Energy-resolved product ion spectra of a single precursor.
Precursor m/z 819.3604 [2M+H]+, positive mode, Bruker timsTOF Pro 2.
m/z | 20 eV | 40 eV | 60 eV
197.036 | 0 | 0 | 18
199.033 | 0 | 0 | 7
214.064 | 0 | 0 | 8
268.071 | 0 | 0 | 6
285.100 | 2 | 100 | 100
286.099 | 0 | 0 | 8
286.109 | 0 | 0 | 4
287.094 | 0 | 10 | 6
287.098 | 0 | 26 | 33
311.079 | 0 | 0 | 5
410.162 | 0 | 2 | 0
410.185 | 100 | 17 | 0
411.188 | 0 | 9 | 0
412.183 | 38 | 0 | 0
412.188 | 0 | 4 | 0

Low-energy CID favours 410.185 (C20H29ClN3O4+), whereas high-energy CID favours 285.100 (C13H18ClN2O3+).
Interpreted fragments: 410.185 C20H29ClN3O4+, 285.100 C13H18ClN2O3+
Provide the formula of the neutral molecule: C20H28ClN3O4
Structure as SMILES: O=C(CCNC(=O)NC1CCCCC1)NCCc1cc(Cl)c2c(c1)OCCO2
